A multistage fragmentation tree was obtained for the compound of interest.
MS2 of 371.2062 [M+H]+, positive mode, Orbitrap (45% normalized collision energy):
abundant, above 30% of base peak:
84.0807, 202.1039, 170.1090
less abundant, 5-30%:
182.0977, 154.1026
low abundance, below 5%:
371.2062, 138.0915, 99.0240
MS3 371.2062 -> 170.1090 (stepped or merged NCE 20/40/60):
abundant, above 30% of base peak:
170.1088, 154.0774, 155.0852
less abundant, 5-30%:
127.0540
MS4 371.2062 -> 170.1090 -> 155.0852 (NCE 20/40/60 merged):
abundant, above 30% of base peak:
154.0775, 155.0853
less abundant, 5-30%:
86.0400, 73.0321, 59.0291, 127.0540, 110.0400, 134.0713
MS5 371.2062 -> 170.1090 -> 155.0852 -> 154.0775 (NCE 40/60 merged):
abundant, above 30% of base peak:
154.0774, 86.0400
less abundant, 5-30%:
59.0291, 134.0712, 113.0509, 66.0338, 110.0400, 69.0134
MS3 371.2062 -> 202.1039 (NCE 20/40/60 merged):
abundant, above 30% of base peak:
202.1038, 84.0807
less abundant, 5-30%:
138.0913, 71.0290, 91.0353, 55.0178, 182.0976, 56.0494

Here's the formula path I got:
C18H26F3N4O+ -(C10H13F2NO)-> C8H13FN3+ -(CH3)-> C7H10FN3+ -(H)-> C7H9FN3+
C18H26F3N4O+ -(C8H12FN3)-> C10H14F2NO+
FORMULA	C18H25F3N4O
SMILES	CC(C)c1ncnc(N(C)C2CCCN(C(=O)C3CC(F)(F)C3)C2)c1F
